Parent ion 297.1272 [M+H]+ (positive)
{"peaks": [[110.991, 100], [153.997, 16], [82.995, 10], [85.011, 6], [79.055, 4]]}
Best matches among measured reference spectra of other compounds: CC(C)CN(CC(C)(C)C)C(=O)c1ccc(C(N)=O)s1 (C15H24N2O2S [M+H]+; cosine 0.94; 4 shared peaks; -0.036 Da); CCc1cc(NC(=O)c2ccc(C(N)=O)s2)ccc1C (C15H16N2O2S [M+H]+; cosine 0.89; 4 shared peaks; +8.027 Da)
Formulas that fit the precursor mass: C14H20N2O3S (+1.6 ppm), C14H20F4S (-7.6 ppm), C11H22Cl2N4O (+9.6 ppm); 34 CHNOPSFCl formulas within 10 ppm
Predicted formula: C14H20N2O3S
Assign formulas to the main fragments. 153.997 C6H4NO2S+, 110.991 C5H3OS+, 85.011 C4H5S+, 82.995 C4H3S+, 79.055 C6H7+
Proposed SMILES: CCC(NC(=O)c1ccc(C(N)=O)s1)C1CCOCC1
Name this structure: N2-[1-(oxan-4-yl)propyl]thiophene-2,5-dicarboxamide
MS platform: Bruker timsTOF Pro 2
Energy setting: 60 eV
CCS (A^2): 169.0
